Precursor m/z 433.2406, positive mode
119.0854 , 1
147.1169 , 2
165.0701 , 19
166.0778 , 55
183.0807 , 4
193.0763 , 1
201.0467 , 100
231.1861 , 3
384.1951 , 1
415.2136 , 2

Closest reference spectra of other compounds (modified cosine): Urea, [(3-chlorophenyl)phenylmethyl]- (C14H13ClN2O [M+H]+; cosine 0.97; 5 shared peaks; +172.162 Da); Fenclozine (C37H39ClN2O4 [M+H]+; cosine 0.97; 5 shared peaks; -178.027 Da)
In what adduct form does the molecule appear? [M+H]+
Neutral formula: C28H33ClN2
What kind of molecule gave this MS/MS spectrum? Benzene and substituted derivatives / Diphenylmethanes
What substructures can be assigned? tertiary amine; benzene ring; piperazine; aryl chloride
Structure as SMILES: CC(C)(C)c1ccc(CN2CCN(C(c3ccccc3)c3ccc(Cl)cc3)CC2)cc1
Compound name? Buclizine
MS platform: Orbitrap ID-X
Which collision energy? merged NCE 20/30/60
